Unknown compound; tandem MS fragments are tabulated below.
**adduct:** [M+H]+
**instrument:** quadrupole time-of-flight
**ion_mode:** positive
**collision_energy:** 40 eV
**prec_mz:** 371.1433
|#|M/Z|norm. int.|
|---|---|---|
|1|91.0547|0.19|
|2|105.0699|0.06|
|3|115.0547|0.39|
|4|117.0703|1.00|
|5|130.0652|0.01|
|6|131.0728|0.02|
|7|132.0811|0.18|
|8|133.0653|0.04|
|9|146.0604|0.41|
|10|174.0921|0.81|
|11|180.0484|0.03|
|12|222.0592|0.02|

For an [M+H]+ ion, the uncharged species has mass 371.1433 - 1.0073 = 370.1360 Da.
The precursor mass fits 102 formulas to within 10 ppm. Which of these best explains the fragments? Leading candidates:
C13H22N8OS2 +0.6 ppm, 100%
C17H23FN2O4S -0.6 ppm, 100%
C20H22N2O3S +2.5 ppm, 100%
C12H18N8O6 +3.0 ppm, 100%
The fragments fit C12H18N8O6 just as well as C20H22N2O3S, but the true formula is C20H22N2O3S (+2.5 ppm, RDBE 11).
Proposed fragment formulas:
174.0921 C11H12NO+, loss of C9H11NO2S
146.0604 C9H8NO+, loss of C11H15NO2S
132.0811 C9H10N+, loss of C11H13NO3S
117.0703 C9H9+, loss of C11H14N2O3S
115.0547 C9H7+, loss of C11H16N2O3S
105.0699 C8H9+, loss of C12H14N2O3S
91.0547 C7H7+, loss of C13H16N2O3S; benzyl/tropylium
Pieces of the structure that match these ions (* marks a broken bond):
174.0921 *c1ccc2c(c1)N(C(C)=O)CCC2
132.0811 *NCC1Cc2ccccc21
117.0703 *CC1Cc2ccccc21
115.0547 *CC1Cc2ccccc21
Everything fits 1-acetyl-N-({bicyclo[4.2.0]octa-1,3,5-trien-7-yl}methyl)-1,2,3,4-tetrahydroquinoline-7-sulfonamide, C20H22N2O3S, SMILES S(=O)(=O)(NCC1Cc2ccccc21)c1ccc2c(c1)N(C(C)=O)CCC2.
